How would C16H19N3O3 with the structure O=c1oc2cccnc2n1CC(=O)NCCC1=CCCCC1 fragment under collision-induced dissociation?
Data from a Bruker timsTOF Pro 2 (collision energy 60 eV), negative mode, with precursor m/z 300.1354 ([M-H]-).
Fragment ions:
91.0302 (2, C5H3N2-), 93.0235 (2, C5H3NO-), 94.0293 (14, C5H4NO-), 119.0250 (57, C6H3N2O-), 121.0409 (100, C6H5N2O-), 135.0194 (26, C6H3N2O2-)
